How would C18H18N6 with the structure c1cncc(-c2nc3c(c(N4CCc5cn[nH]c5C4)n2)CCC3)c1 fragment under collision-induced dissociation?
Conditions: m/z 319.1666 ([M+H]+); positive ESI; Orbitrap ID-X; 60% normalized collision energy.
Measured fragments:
225.1134 100 C13H13N4+
121.0757 62 C7H9N2+
196.0868 35 C12H10N3+
80.0491 26 C5H6N+
213.1135 20 C12H13N4+
94.0648 17 C6H8N+
107.0601 15 C6H7N2+
109.0757 14 C6H9N2+
95.0600 9 C5H7N2+
211.0979 8 C12H11N4+
169.0759 7
105.0444 6 C6H5N2+
198.1023 5 C12H12N3+
65.0383 5
67.0540 5
53.0384 4
